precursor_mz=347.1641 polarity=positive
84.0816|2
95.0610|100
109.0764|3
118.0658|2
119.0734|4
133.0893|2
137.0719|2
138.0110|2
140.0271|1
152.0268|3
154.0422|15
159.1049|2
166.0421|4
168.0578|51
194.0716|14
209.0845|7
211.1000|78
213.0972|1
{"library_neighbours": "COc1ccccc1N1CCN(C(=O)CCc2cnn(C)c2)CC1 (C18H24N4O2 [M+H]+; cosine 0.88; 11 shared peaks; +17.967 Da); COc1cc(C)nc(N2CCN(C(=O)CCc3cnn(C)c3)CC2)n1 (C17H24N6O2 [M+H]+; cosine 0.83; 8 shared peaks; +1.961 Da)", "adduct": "[M+H]+", "formula": "C18H23ClN4O", "fragments": "211.1000 C11H16ClN2+, 209.0845 C11H14ClN2+, 168.0578 C9H11ClN+, 154.0422 C8H9ClN+, 95.0610 C5H7N2+", "smiles": "CC1CN(c2cccc(Cl)c2)CCN1C(=O)CCc1cnn(C)c1", "name": "1-[4-(3-chlorophenyl)-2-methylpiperazin-1-yl]-3-(1-methyl-1H-pyrazol-4-yl)propan-1-one", "instrument": "Bruker timsTOF Pro 2", "collision_energy": "40 eV", "ccs": "173.2"}
